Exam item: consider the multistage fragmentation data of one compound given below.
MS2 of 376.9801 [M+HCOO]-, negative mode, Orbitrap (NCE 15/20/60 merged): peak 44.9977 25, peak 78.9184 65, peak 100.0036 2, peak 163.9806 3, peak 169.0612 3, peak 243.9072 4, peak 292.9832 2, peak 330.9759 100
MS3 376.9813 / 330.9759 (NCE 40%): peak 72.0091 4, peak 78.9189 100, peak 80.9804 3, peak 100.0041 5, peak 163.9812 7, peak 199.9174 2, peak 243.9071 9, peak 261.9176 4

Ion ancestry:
C12H14BrN2O5S-, minus CH2O2 gives C11H12BrN2O3S-
Question: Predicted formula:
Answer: C11H13BrN2O3S
Question: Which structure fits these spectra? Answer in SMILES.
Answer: O=C(NCC(=O)N1CCOCC1)c1csc(Br)c1
